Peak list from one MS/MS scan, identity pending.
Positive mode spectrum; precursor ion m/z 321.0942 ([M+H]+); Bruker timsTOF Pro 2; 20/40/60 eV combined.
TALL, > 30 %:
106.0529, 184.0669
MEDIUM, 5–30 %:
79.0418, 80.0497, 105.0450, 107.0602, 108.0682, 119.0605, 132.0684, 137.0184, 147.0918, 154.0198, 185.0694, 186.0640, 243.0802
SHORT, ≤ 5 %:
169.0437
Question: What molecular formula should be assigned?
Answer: C12H20N2O4S2
Question: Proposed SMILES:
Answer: COC(C)CS(=O)(=O)Nc1ccccc1N=S(C)(C)=O
